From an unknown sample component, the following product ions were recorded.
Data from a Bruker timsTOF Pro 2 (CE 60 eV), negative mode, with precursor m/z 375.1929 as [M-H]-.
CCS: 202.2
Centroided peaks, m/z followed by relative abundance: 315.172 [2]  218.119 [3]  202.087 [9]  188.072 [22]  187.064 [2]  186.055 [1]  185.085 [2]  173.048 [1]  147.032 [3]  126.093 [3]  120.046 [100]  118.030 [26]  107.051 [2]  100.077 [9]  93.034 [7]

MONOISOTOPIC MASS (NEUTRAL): 376.1998
Label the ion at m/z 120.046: C7H6NO-
For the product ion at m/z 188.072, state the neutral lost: C9H17NO3
Chemical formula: C20H28N2O5
In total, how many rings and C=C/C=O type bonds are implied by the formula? 8
Groups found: carboxylic acid, amide, methoxy, benzene ring, piperidine
Output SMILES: COc1ccc(C(NC(=O)C2CCCN(C(=O)C(C)(C)C)C2)C(=O)O)cc1
